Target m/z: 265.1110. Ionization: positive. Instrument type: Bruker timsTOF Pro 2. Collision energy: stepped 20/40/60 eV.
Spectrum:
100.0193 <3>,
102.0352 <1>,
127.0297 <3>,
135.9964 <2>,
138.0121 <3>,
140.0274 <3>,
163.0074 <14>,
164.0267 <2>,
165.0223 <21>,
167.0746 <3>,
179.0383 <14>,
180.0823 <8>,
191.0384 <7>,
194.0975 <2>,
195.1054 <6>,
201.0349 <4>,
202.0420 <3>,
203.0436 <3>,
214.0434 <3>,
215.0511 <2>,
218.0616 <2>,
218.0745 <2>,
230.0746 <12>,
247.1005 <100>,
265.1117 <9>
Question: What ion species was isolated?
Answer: [M+H]+
Question: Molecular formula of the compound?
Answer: C14H17ClN2O
Question: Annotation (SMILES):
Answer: CC(O)C1CCN(c2c(Cl)cccc2C#N)CC1
